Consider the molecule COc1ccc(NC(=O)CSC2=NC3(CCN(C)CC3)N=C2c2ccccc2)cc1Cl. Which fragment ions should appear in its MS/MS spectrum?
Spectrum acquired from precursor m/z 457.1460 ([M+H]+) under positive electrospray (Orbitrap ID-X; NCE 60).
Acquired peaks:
58.0648 42
70.0646 100
104.0488 48
162.0365 57
183.0913 84
184.0987 86
215.0626 66
216.0713 43
